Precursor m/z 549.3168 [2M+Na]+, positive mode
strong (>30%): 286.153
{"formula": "C14H21N3O2", "precursor_ion": "C28H42N6NaO4+", "fragments": "286.153 C14H21N3NaO2+", "instrument": "Bruker timsTOF Pro 2", "collision_energy": "stepped 20/40/60 eV", "ccs": "239.3"}
